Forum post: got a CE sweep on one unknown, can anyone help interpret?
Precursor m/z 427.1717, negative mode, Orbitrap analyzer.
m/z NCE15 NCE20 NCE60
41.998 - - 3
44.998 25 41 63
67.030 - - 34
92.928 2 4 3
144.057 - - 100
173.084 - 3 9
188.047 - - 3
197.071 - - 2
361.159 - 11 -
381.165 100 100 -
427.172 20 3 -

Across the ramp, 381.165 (C17H20F3N6O-) is the base peak at the low end and 144.057 (C8H6N3-) at the high end.
adduct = [M+HCOO]-
fragments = 381.165 C17H20F3N6O-; 361.159 C17H19F2N6O-; 144.057 C8H6N3-; 67.030 C3H3N2-
formula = C17H21F3N6O
smiles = O=C(NCc1ccnc(-n2ccnc2)c1)NCC1CCN(CC(F)(F)F)C1
